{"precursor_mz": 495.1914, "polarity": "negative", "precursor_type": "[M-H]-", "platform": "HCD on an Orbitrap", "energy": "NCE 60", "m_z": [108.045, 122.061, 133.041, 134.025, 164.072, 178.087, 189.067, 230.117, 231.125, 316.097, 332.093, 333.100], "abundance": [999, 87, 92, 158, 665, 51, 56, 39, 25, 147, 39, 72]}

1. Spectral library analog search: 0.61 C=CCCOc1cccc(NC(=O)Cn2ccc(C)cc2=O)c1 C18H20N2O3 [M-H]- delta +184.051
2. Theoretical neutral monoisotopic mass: 496.1990
3. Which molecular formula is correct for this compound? C25H29ClN6O3
4. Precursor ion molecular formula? C25H28ClN6O3-
5. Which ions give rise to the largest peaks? 333.100 C18H13N4O3-; 316.097 C15H15ClN5O-; 164.072 C9H10NO2-; 134.025 C7H4NO2-; 133.041 C7H5N2O-; 122.061 C7H8NO-; 108.045 C6H6NO-
6. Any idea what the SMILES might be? CCC(=O)Nc1cccc(Oc2nc(Nc3ccc(N4CCN(C)CC4)cc3OC)ncc2Cl)c1
